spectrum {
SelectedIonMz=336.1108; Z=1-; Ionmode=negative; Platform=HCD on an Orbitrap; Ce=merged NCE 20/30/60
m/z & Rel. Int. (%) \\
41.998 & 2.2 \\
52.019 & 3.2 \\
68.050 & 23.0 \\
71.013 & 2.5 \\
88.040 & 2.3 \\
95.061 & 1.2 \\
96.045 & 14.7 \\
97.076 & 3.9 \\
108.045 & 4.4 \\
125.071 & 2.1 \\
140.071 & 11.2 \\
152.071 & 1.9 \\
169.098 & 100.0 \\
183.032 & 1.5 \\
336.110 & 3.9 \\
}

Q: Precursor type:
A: [M-H]-
Q: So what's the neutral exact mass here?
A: 337.1193
Q: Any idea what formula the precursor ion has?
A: C16H19ClN3O3-
Q: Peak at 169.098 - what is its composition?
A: C8H13N2O2-
Q: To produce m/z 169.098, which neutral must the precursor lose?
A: C8H6ClNO
Q: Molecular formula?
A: C16H20ClN3O3
Q: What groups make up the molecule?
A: lactam, urea, benzene ring, piperidine, aryl chloride
Q: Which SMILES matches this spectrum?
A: C1CN(C(=O)NCc2ccccc2Cl)CCC12NC(=O)C(C)O2
Q: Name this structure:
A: N-[(2-chlorophenyl)methyl]-2-methyl-3-oxo-1-oxa-4,8-diazaspiro[4.5]decane-8-carboxamide
